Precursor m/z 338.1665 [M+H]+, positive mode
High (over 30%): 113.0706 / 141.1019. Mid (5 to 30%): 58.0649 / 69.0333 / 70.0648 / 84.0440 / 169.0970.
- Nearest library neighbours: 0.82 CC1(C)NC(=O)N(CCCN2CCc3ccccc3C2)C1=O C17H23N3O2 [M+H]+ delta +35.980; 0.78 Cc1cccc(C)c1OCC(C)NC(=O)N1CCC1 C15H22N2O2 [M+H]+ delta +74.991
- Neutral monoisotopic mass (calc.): 337.1602
- What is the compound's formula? C17H21F2N3O2
- Calculated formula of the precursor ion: C17H22F2N3O2+
- Assigned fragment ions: 169.0970 C8H13N2O2+; 141.1019 C7H13N2O+; 113.0706 C5H9N2O+; 84.0440 C4H6NO+; 70.0648 C4H8N+; 69.0333 C4H5O+; 58.0649 C3H8N+
- Substructures: imide, aniline nitrogen, urea, benzene ring, aryl fluoride
- Best-matching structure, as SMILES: Fc1cc(F)c2c(c1)CCCN2CCCN1C(=O)NC(C)(C)C1=O
- Instrument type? Orbitrap ID-X
- Energy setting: 60% (normalized)
